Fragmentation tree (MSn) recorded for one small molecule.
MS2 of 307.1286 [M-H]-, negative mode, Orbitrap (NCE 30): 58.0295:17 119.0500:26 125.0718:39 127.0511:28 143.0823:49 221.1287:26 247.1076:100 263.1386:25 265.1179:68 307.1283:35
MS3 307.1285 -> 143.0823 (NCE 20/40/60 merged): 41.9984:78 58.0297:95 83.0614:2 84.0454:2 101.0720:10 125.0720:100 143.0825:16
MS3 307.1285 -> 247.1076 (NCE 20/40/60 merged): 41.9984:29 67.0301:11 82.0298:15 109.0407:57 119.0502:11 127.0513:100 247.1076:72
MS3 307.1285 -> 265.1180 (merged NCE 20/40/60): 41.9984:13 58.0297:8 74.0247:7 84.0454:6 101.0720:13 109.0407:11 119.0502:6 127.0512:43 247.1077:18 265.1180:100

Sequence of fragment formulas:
C15H19N2O5- -(C9H8O3)-> C6H11N2O2-
C15H19N2O5- -(C2H4O2)-> C13H15N2O3-
C15H19N2O5- -(C2H2O)-> C13H17N2O4-
Question: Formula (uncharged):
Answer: C15H20N2O5
Question: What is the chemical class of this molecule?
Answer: 1-hydroxy-2-unsubstituted benzenoids
Question: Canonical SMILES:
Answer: CC(=O)NC(CCC(=O)O)C(=O)NCCc1ccc(O)cc1
